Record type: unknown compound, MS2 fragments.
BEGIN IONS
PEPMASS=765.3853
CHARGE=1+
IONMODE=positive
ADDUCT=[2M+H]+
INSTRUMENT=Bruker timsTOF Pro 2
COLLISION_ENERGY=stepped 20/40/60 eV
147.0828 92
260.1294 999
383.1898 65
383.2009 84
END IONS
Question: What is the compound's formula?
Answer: C22H26N2O4
Question: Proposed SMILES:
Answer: CCN(CC(=O)Nc1ccccc1OC)C(=O)C1CCCc2c(O)cccc21
